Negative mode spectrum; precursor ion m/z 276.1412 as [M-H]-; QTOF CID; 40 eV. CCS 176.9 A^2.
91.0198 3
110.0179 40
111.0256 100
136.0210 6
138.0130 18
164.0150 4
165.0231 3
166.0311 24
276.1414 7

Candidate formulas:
C16H20FNO2 (+2.4 ppm), C11H21ClFN5 (+5.5 ppm), C11H23N3O3S (+8.9 ppm); 12 CHNOPSFCl formulas within 10 ppm
Which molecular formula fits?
C16H20FNO2
Deduced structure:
O=C(NC1CC1C1CCCCC1)c1ccc(O)c(F)c1
Compound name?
N-[(1R,2S)-2-cyclohexylcyclopropyl]-3-fluoro-4-hydroxybenzamide
